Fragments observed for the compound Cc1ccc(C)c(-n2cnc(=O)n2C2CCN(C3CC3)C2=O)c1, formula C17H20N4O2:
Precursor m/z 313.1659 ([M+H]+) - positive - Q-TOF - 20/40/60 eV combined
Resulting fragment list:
77.0386|8.2 79.0543|5.8 91.0545|3.6 96.0810|11.9 103.0546|5.7 105.0703|10.3
120.0812|7.8 121.0651|3.3 124.0761|12.8 130.0656|5.4 147.0921|23.9 190.0980|87.4
230.1289|3.2 313.1665|100.0
CCS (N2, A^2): 179.3
